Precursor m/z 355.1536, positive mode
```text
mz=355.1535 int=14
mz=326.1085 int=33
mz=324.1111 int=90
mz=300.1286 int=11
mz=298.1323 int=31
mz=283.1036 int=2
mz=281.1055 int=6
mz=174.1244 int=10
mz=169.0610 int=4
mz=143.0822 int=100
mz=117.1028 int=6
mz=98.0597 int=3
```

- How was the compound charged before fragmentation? [M+H]+
- Proposed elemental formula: C16H23ClN4O3
- Formula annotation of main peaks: 324.1111 C15H19ClN3O3+, 298.1323 C14H21ClN3O2+, 143.0822 C6H11N2O2+
- So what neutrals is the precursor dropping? CH5N (methylamine) to 324.1111
- What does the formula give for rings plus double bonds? 7
- Which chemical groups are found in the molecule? urea, benzene ring, morpholine, aryl chloride
- Any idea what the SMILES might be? CNC(=O)NCC1CN(C(=O)NCCc2cccc(Cl)c2)CCO1
- MS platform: Bruker timsTOF Pro 2
- Collision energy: 20 eV
- Collision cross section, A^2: 176.9
